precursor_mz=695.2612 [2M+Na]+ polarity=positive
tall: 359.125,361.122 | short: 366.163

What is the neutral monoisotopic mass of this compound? 336.1353. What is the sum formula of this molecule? C16H21ClN4O2. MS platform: Bruker timsTOF Pro 2. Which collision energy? 20 eV. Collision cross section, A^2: 256.4.
